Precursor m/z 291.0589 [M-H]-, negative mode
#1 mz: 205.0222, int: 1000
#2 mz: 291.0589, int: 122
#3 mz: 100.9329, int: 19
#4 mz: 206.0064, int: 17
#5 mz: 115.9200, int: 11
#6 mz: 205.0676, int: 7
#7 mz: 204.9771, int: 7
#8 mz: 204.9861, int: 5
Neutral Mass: 292.0671
Candidate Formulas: C6H12ClF3N6O2 (-0.2 ppm), C15H14FO3P (-1.0 ppm), C11H11F3N2O4 (-3.1 ppm); 29 CHNOPSFCl formulas within 5 ppm
Formula: C11H11F3N2O4
Class: Benzenoids > Benzene and substituted derivatives > Trifluoromethylbenzenes
Name: Hydroxyflutamide
Smiles: CC(C)(O)C(=O)Nc1ccc([N+](=O)[O-])c(C(F)(F)F)c1
Instrument: Orbitrap ID-X
Collision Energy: NCE 30
